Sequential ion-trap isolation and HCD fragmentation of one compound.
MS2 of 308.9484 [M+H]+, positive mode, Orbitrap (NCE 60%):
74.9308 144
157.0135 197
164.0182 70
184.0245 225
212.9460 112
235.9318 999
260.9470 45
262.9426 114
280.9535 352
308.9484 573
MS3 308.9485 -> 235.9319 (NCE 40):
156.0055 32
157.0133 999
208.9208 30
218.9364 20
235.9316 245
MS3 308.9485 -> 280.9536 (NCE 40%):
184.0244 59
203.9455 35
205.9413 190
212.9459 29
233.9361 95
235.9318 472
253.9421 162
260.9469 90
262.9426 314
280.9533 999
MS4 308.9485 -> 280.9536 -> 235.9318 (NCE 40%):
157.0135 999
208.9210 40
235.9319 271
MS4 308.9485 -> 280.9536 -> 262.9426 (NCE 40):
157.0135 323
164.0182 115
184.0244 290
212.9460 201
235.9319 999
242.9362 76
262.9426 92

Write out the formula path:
C9H5BrF3N2O2+ -(CO)-> C8H5BrF3N2O+ -(CH3NO)-> C7H2BrF3N+
C9H5BrF3N2O2+ -(CO)-> C8H5BrF3N2O+ -(H2O)-> C8H3BrF3N2+
{"formula": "C9H4BrF3N2O2", "smiles": "O=C(O)c1cn2cc(Br)cc(C(F)(F)F)c2n1"}
